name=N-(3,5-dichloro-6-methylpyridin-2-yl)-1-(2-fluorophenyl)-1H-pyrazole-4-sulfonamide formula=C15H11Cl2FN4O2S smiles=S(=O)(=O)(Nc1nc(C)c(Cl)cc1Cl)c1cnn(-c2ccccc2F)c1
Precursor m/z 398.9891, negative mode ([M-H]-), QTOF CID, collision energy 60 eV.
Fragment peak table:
110.0415|16
137.9988|6
139.0065|13
139.0331|2
141.0460|80
159.0365|100
161.0542|9
CCS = 187.2
